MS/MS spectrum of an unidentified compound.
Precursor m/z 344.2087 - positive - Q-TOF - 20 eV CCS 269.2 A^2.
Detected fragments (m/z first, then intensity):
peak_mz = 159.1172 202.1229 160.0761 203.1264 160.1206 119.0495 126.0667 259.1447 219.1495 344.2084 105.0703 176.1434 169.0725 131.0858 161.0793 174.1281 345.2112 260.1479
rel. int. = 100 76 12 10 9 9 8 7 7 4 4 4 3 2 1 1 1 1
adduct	[M+H]+
formula	C18H25N5O2
smiles	n1c(N(C)C)noc1CNC(=O)N1CC(c2ccc(C)cc2)CC1C
